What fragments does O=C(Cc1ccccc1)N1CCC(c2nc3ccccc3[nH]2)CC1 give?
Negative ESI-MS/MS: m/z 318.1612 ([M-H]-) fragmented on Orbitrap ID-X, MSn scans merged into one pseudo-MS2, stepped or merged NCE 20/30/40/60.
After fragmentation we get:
• 117.0459(6) "C7H5N2-"
• 130.0537(7) "C8H6N2-"
• 131.0615(4) "C8H7N2-"
• 141.0458(2) "C9H5N2-"
• 143.0614(25) "C9H7N2-"
• 156.0692(4) "C10H8N2-"
• 157.0771(2) "C10H9N2-"
• 169.0771(7) "C11H9N2-"
• 170.0723(3) "C10H8N3-"
• 198.1035(11) "C12H12N3-"
• 200.1189(100) "C12H14N3-"
• 318.1605(8) "C20H20N3O-"
